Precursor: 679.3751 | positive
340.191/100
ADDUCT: [2M+H]+
FORMULA: C21H25NO3
FRAGMENTS: 340.191 C21H26NO3+
INSTRUMENT: Bruker timsTOF Pro 2
COLLISION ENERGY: 20 eV
CCS: 276.8
